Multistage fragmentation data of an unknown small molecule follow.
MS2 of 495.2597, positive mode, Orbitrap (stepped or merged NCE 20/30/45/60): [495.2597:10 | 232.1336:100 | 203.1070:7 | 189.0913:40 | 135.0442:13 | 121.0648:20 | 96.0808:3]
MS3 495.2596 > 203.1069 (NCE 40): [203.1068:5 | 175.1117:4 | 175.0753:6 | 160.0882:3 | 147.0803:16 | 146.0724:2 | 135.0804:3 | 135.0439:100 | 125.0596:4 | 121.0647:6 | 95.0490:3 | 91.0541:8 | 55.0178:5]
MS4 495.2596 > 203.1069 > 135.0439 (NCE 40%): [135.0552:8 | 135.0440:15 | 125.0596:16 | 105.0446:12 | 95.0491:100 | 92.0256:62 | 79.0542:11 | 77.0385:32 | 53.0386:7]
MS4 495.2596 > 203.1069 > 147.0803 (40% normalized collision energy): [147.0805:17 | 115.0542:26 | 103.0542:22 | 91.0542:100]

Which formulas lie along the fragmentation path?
C27H35N4O5+ -(C14H20N4O3)-> C13H15O2+ -(C5H8)-> C8H7O2+
C27H35N4O5+ -(C14H20N4O3)-> C13H15O2+ -(C3H4O)-> C10H11O+
- Identify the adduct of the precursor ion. [M+H]+
- What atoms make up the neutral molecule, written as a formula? C27H34N4O5
- Report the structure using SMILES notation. COc1ccc(C(=O)C2CCN(CC(=O)N(Cc3nc4c(c(=O)[nH]3)COCC4)CC3CC3)CC2)cc1
- So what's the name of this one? NVP-TNKS656
